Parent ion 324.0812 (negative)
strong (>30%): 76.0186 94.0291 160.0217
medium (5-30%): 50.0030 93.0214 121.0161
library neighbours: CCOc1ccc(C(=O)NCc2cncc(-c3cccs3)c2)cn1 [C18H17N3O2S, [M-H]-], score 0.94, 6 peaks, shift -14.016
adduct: [M-H]-
neutral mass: 325.0885
formula: C17H15N3O2S
groups: amide; methoxy; pyridine; thiophene
smiles: COc1ccc(C(=O)NCc2ccnc(-c3cccs3)c2)cn1
instrument: Orbitrap ID-X
collision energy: 60% (normalized)
